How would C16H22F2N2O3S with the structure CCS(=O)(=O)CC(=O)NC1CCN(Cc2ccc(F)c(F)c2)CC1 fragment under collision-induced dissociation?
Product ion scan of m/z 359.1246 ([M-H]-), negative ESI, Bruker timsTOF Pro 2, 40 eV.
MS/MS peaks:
63.963	8
78.986	100
107.017	30
267.131	6
CCS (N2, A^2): 194.6
